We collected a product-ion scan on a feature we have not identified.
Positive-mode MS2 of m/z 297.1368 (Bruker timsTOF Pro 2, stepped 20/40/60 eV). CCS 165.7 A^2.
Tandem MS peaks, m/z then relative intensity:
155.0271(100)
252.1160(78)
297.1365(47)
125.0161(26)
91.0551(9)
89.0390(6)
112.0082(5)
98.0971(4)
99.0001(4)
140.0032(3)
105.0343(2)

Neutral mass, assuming [M+H]+: 297.1368 - 1.0073 = 296.1295 Da.
Mass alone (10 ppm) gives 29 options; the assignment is C15H21ClN2O2, error +1.2 ppm, RDBE 6.
Fragment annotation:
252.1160 C14H19ClNO+, loss of formamide (or NH3 + CO) (CH3NO)
155.0271 C8H8ClO+, loss of C7H14N2O
125.0161 C7H6Cl+, loss of C8H16N2O2; chlorobenzyl
112.0082 C6H5Cl+, loss of C9H17N2O2
98.0971 C6H12N+, loss of C9H10ClNO2
91.0551 C7H7+, loss of C8H15ClN2O2; benzyl/tropylium
89.0390 C7H5+, loss of C8H17ClN2O2
Substructures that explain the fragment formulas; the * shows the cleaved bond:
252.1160 *C1(C)CCCCN1Cc1cc(OC)ccc1Cl
155.0271 *Cc1cc(OC)ccc1Cl
125.0161 *Cc1cc(*)ccc1Cl
112.0082 *c1ccc(Cl)c(*)c1
This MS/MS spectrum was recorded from C1CCN(Cc2cc(OC)ccc2Cl)C(C)(C(N)=O)C1, which has the formula C15H21ClN2O2.
